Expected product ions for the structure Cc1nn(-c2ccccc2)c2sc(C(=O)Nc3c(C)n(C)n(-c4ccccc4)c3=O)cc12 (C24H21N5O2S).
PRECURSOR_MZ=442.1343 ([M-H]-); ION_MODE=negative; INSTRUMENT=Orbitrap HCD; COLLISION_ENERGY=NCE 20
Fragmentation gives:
major: m/z 213.0484	228.0771	282.0698	323.0959	427.1097	442.1338
